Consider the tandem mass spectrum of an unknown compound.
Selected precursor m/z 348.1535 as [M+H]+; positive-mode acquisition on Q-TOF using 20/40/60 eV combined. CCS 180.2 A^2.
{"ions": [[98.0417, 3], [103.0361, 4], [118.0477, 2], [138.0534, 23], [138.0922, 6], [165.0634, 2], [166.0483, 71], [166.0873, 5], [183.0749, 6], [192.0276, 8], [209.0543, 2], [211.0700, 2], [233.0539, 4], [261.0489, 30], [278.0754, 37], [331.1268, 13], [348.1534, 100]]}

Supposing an [M+H]+ ion, M works out to 348.1535 - 1.0073 = 347.1462 Da.
Mass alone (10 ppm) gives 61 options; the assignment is C15H20F3N3O3, error +1.6 ppm, RDBE 6.
Peak-by-peak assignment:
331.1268 C15H18F3N2O3+, loss of ammonia (H3N)
278.0754 C10H11F3N3O3+, loss of C5H10
261.0489 C10H8F3N2O3+, loss of C5H13N
233.0539 C9H8F3N2O2+, loss of C6H13NO
192.0276 C7H5F3NO2+, loss of C8H16N2O
183.0749 C6H10F3N2O+, loss of C9H11NO2
166.0483 C6H7F3NO+, loss of C9H14N2O2
138.0534 C5H7F3N+, loss of C10H14N2O3
103.0361 C5H5F2+, loss of C10H16FN3O3
The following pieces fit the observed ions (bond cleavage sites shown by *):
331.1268 *C(=O)C1CN(C(=O)c2cc(C(CC)CC)no2)CC1C(F)(F)F
278.0754 *c1cc(C(=O)N2CC(C(N)=O)C(C(F)(F)F)C2)on1
261.0489 *C(=O)C1CN(C(=O)c2cc(*)no2)CC1C(F)(F)F
233.0539 *c1cc(C(=O)N2CC(*)C(C(F)(F)F)C2)on1
Annotation: CCC(CC)c1cc(C(=O)N2CC(C(N)=O)C(C(F)(F)F)C2)on1, C15H20F3N3O3
